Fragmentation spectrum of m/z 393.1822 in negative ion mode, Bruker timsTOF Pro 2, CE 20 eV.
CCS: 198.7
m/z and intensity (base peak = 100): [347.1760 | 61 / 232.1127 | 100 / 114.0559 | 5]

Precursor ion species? [M+HCOO]-
Predicted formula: C22H24N2O2
Which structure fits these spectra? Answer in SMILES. Cc1nc2ccccc2c(-c2ccccc2)c1CC(=O)NC(C)CCO
